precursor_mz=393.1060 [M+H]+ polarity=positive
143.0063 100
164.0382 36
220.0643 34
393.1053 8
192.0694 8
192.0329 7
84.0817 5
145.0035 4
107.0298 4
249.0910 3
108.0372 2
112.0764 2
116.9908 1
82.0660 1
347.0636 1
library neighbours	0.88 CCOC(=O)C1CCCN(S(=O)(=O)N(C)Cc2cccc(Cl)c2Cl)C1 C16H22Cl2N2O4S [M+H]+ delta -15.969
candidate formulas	C15H14F2N8OS (+2.0 ppm), C16H22ClFN2O4S (+3.7 ppm), C9H16F4N8O3S (-3.8 ppm), C12H24ClF2N4O2PS (-6.9 ppm), C20H14ClFN6 (+8.9 ppm); 187 CHNOPSFCl formulas within 10 ppm
formula	C16H22ClFN2O4S
precursor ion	C16H23ClFN2O4S+
diagnostic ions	84.0817 = tetrahydropyridinium (piperidine type)
smiles	CCOC(=O)C1CCCN(S(=O)(=O)N(C)Cc2c(F)cccc2Cl)C1
instrument	Bruker timsTOF Pro 2
collision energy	20/40/60 eV combined
